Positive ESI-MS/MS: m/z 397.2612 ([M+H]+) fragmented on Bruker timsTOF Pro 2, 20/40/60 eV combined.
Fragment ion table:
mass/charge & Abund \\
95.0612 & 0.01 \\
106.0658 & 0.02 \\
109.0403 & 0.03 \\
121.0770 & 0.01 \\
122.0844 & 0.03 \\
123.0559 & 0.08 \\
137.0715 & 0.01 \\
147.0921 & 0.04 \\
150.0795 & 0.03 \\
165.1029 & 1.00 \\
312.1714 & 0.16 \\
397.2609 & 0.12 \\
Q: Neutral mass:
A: 396.2525
Q: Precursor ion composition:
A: C23H33N4O2+
Q: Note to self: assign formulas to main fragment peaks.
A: 312.1714 C18H22N3O2+, 165.1029 C9H13N2O+, 147.0921 C9H11N2+, 109.0403 C5H5N2O+
Q: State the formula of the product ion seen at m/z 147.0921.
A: C9H11N2+
Q: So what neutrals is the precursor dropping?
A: C5H11N (piperidine) to 312.1714
Q: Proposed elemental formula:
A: C23H32N4O2
Q: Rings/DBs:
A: 10
Q: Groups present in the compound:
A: amide, benzene ring, piperidine, pyrazole
Q: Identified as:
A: 3-tert-butyl-1-methyl-N-(3-methylphenyl)-N-[2-oxo-2-(piperidin-1-yl)ethyl]-1H-pyrazole-4-carboxamide
Q: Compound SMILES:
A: Cc1cccc(N(CC(=O)N2CCCCC2)C(=O)c2cn(C)nc2C(C)(C)C)c1
